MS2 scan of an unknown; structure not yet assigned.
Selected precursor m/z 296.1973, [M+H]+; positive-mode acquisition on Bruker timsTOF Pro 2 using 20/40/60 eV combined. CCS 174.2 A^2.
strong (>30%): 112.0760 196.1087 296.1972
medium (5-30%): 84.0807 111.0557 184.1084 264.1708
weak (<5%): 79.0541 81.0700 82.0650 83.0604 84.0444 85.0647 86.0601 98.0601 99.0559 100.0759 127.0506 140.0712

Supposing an [M+H]+ ion, M works out to 296.1973 - 1.0073 = 295.1900 Da.
A 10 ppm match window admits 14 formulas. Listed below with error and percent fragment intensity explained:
C8H25N9OS -0.9 ppm, 89%
C15H25N3O3 +1.5 ppm, 100%
C8H22FN9O2 +6.7 ppm, 86%
C13H24F3N3O +9.7 ppm, 88%
The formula C15H25N3O3 best accounts for the observed fragments, at +1.5 ppm and RDBE 5.
Subformula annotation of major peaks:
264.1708 C14H22N3O2+, loss of methanol (CH4O)
196.1087 C9H14N3O2+, loss of C6H12O
184.1084 C8H14N3O2+, loss of C7H12O
112.0760 C6H10NO+, loss of C9H16N2O2
111.0557 C5H7N2O+, loss of C10H19NO2
99.0559 C4H7N2O+, loss of C11H19NO2
84.0807 C5H10N+, loss of C10H16N2O3
Fragment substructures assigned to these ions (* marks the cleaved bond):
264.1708 *C1(CCN2CC(C)OC(c3nnc(C)o3)C2)CCC1
196.1087 *CN1CC(C)OC(c2nnc(C)o2)C1
184.1084 *N1CC(C)OC(c2nnc(C)o2)C1
112.0760 *CN1CC(*)OC(C)C1
Pretty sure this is COC1(CCN2CC(C)OC(c3nnc(C)o3)C2)CCC1 - formula checks out as C15H25N3O3.
